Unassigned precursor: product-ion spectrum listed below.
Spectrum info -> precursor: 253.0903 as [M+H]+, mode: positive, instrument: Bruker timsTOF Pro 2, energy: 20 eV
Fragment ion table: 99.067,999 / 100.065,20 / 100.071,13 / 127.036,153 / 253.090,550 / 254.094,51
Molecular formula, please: C11H10F2N4O. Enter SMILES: Cn1cnnc1NC(=O)Cc1ccc(F)cc1F. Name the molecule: 2-(2,4-difluorophenyl)-N-(4-methyl-4H-1,2,4-triazol-3-yl)acetamide.
